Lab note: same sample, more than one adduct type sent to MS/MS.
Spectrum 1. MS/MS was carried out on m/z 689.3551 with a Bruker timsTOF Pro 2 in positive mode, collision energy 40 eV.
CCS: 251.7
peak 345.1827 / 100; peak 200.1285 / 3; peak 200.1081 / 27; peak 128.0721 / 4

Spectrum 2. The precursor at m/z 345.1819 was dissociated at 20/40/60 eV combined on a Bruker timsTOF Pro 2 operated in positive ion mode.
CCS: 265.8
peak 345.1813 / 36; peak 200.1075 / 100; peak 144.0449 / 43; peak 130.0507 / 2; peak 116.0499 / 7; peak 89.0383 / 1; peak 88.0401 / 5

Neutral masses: 344.1739 from 689.3551 as [2M+H]+; 344.1746 from 345.1819 as [M+H]+.
formula	C19H24N2O4
fragments	from the [M+H]+ precursor, 200.1075 C13H14NO+, 144.0449 C9H6NO+, 116.0499 C8H6N+, 88.0401 C3H6NO2+
smiles	CC(C)Cn1cc(C(=O)N2CCOC(CC(=O)O)C2)c2ccccc21
